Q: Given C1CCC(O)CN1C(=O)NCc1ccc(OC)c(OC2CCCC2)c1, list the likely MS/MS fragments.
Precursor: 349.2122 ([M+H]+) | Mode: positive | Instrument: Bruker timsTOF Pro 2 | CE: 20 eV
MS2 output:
84.0818 <14%>; 128.0713 <93%>; 137.0603 <13%>; 157.0981 <33%>; 205.1228 <100%>; 281.1502 <23%>; 349.2125 <28%>
CCS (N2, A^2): 189.5
